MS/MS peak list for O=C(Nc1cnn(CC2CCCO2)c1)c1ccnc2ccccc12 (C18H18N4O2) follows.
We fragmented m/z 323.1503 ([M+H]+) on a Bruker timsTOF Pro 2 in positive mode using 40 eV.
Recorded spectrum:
128.0503 [340]
129.0580 [1000]
146.0608 [76]
156.0451 [395]
222.0669 [50]
239.0937 [305]
251.0942 [63]
323.1507 [99]
